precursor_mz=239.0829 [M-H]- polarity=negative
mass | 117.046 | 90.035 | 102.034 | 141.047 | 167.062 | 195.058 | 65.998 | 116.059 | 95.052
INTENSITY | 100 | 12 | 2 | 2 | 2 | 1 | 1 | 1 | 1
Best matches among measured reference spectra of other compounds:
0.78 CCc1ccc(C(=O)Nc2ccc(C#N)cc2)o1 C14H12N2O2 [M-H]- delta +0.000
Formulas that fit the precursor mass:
C14H12N2O2 (+1.2 ppm), C7H12N8S (-1.6 ppm), C11H16ClF3 (+3.8 ppm), C6H16N4O4S (+4.0 ppm); 16 CHNOPSFCl formulas within 10 ppm
Molecular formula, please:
C14H12N2O2
Which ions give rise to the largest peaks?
117.046 C7H5N2-; 90.035 C6H4N-
SMILES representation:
C(=O)(Nc1cccc(C#N)c1)c1cc(C)oc1C
Which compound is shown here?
N-(3-cyanophenyl)-2,5-dimethylfuran-3-carboxamide
Which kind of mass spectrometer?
Bruker timsTOF Pro 2
Collision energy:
60 eV
Collision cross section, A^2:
157.8
